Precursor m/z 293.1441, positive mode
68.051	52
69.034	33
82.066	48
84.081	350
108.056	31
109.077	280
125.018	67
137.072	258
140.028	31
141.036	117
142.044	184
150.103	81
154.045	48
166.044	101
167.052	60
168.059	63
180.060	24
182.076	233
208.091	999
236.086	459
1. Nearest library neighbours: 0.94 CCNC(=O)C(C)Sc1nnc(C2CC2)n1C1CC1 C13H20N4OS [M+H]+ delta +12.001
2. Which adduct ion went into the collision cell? [M+H]+
3. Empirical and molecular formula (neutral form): C14H20N4OS
4. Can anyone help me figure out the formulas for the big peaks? 236.086 C11H14N3OS+; 208.091 C10H14N3S+; 182.076 C8H12N3S+; 142.044 C5H8N3S+; 84.081 C5H10N+
5. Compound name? N-cyclopropyl-2-[(4,5-dicyclopropyl-4H-1,2,4-triazol-3-yl)sulfanyl]propanamide
6. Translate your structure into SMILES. CC(Sc1nnc(C2CC2)n1C1CC1)C(=O)NC1CC1
7. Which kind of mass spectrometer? Bruker timsTOF Pro 2
8. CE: 40 eV
9. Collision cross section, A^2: 170.0
